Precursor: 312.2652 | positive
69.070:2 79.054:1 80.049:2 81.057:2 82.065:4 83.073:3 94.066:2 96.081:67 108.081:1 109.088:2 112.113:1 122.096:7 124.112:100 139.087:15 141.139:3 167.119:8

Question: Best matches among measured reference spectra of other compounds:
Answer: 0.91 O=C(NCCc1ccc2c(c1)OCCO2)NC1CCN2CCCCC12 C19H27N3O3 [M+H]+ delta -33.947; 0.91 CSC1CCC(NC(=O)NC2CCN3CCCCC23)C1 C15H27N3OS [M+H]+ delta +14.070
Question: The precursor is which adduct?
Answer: [M+H]+
Question: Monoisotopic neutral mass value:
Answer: 311.2573
Question: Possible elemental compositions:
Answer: C17H33N3O2 (+2.1 ppm), C10H30FN9O (+7.0 ppm), C12H31F2N7 (-9.6 ppm), C15H32F3N3 (+9.9 ppm)
Question: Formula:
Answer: C17H33N3O2
Question: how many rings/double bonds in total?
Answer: 3
Question: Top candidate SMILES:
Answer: CC(C)C(O)C(C)(C)CNC(=O)NC1CCN2CCCCC12
Question: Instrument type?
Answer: Bruker timsTOF Pro 2
Question: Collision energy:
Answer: 60 eV
Question: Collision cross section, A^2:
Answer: 179.6
